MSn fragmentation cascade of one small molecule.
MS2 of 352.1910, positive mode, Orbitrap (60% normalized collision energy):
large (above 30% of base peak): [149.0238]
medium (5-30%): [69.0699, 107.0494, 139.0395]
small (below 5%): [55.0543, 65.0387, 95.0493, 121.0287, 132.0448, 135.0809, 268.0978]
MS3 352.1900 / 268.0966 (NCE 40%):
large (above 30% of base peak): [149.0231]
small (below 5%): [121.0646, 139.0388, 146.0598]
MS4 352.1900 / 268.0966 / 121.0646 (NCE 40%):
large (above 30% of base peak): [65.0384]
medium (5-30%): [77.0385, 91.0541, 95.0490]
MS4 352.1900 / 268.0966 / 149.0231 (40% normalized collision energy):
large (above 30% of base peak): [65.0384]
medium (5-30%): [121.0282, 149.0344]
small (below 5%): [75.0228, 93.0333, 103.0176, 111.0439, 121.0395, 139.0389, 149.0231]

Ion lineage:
C22H26NO3+, minus C6H12 gives C16H14NO3+, minus C8H9N gives C8H5O3+
adduct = [M+H]+
formula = C22H25NO3
smiles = CC1(C)CCC(C)(C)c2cc(NC(=O)c3ccc(C(=O)O)cc3)ccc21
name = Tamibarotene
